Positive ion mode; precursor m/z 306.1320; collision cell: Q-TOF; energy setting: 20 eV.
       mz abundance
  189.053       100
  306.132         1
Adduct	[M+H]+
Neutral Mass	305.1239
Precursor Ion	C14H19F3NO3+
Fragments	189.053 C9H8F3O+
Formula	C14H18F3NO3
Rdbe	5
Groups	alcohol, tertiary amine, benzene ring, trifluoromethyl
Smiles	c1(OCC(F)(F)F)ccc(CN(C)C2COCC2O)cc1
